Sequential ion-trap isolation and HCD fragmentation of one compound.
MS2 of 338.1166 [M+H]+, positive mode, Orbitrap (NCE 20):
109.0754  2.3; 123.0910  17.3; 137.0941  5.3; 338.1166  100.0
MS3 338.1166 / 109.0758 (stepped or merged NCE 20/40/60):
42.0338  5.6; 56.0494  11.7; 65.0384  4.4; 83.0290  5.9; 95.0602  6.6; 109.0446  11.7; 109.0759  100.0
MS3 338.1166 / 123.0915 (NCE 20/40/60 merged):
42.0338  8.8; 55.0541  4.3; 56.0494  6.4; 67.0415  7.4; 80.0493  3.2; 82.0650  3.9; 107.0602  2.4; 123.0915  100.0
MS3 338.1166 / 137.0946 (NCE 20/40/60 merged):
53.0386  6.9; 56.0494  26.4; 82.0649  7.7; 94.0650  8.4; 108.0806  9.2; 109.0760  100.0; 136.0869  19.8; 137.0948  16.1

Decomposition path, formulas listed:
C15H20N3O4S+, minus C9H11NO4S gives C6H9N2+
C15H20N3O4S+, minus C8H9NO4S gives C7H11N2+
C15H20N3O4S+, minus C8H9O4S gives C7H11N3+
Question: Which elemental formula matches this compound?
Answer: C15H19N3O4S
Question: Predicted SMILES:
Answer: COC(=O)c1ccc(S(=O)(=O)NCCc2cc(C)n(C)n2)cc1
